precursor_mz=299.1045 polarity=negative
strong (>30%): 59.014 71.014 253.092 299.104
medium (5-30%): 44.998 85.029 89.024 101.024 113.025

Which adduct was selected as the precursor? [M+Cl]-. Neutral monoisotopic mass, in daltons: 264.1362. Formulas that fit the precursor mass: C8H17FN6O3 (+1.8 ppm), C13H22F2OS (-3.2 ppm), C15H20O4 (-4.0 ppm); 6 CHNOPSFCl formulas within 5 ppm. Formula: C15H20O4. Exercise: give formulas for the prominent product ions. 85.029 C4H5O2-; 71.014 C3H3O2-; 59.014 C2H3O2-. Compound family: Lipids and lipid-like molecules / Prenol lipids. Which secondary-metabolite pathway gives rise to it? Terpenoids / Sesquiterpenoids. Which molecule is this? (3S,6S,7R)-illudin S. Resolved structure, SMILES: C1=C2C(=O)C(C)(O)C3(CC3)C(C)=C2C(O)C1(C)CO. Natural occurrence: Omphalotus illudens, Omphalotus olearius, Omphalotus guepiniformis, Omphalotus olivascens. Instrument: Orbitrap ID-X, MSn scans merged into one pseudo-MS2. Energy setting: NCE 15/20/40/60 merged.
